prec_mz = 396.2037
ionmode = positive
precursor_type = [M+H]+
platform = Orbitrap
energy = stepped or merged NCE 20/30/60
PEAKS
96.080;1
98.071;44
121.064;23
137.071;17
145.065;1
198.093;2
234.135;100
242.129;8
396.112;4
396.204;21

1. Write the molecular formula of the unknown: C21H25N5O3
2. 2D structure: CCCc1cc(=O)nc(-n2nc(C)cc2NC(=O)CCc2ccc(OC)cc2)[nH]1
